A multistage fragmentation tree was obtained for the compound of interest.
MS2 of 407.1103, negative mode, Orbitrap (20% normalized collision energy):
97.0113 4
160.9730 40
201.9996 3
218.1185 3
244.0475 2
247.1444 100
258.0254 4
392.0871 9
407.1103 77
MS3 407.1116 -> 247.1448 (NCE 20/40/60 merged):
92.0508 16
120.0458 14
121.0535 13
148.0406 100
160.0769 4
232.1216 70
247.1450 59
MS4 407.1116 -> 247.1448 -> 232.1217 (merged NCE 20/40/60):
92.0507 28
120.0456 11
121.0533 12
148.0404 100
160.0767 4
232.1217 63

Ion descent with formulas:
C19H23N2O4S2- -(C5H4O2S2)-> C14H19N2O2- -(CH3)-> C13H16N2O2-
1. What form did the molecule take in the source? [M-H]-
2. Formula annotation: C19H24N2O4S2
3. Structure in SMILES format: COc1ccc(NC(=O)C2CCCN(S(=O)(=O)c3ccc(C)s3)C2)cc1C
